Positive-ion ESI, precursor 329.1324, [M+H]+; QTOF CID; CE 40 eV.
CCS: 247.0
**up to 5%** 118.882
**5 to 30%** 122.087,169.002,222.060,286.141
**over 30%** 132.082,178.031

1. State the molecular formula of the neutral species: C18H20N2O2S
2. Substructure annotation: sulfonamide; benzene ring
3. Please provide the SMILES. O=S(=O)(N1CCc2ccccc2C1)N1CCC1c1ccccc1
